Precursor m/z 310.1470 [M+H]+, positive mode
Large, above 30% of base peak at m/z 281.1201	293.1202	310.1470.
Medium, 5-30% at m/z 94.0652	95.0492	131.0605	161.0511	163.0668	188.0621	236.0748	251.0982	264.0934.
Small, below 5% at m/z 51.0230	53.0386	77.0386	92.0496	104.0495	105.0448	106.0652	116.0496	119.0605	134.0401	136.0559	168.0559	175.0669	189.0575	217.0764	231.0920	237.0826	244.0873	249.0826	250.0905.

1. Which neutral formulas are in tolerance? C17H16FN5 (+2.4 ppm), C10H24N5O2PS (+2.9 ppm), C9H17F6N5 (+2.9 ppm), C13H24FNO4S (-4.2 ppm); 14 CHNOPSFCl formulas within 5 ppm
2. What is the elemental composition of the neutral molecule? C17H16FN5
3. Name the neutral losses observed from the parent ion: H3N (ammonia) to 293.1202
4. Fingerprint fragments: 77.0386 = phenyl
5. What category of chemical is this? Phenylmethylamines
6. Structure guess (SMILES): NCc1ccc(Nc2ncc(F)c(Nc3ccccc3)n2)cc1
7. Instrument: Orbitrap ID-X, MSn scans merged into one pseudo-MS2
8. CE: NCE 20/40/45/60 merged
